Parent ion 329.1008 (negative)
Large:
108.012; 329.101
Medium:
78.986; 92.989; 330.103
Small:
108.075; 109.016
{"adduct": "[M-H]-", "neutral_mass": "330.1072", "candidate_formulas": "C14H14N6O4 (+1.3 ppm), C14H22N2O3S2 (+2.7 ppm), C11H21ClF2N4OS (-3.6 ppm), C13H18N2O8 (+5.3 ppm); 70 CHNOPSFCl formulas within 10 ppm", "formula": "C14H22N2O3S2", "fragments": "108.012 C2H6NO2S-; 92.989 CH3NO2S-; 78.986 CH3O2S-", "name": "N-[(5,5-dimethyl-4,5,6,7-tetrahydro-1-benzothiophen-2-yl)methyl]-2-(methylsulfamoyl)acetamide", "smiles": "CNS(=O)(=O)CC(=O)NCc1cc2c(s1)CCC(C)(C)C2", "instrument": "Bruker timsTOF Pro 2", "collision_energy": "20 eV", "ccs": "184.3"}
